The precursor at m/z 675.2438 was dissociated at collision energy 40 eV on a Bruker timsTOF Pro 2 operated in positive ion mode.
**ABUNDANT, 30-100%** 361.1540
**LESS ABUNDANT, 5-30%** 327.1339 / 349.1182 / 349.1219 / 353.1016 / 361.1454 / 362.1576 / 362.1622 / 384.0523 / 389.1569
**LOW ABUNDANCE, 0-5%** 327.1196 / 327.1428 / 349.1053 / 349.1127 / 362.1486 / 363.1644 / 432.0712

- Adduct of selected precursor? [2M+Na]+
- Provide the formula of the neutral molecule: C18H18N2O4
